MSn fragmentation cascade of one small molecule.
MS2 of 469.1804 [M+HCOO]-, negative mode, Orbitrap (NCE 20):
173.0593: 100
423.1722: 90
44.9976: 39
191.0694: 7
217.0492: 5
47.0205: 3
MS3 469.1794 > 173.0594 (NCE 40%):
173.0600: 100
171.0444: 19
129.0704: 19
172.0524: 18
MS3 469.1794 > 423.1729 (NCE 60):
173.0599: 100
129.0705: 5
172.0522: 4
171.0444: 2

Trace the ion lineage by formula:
C25H29N2O5S- -(CH2O2)-> C24H27N2O3S-
Which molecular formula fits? C24H28N2O3S
Connectivity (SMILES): Cc1cc(C)c2c(=O)cc(C(=O)NCC(c3cccs3)N3CCCCCC3)oc2c1
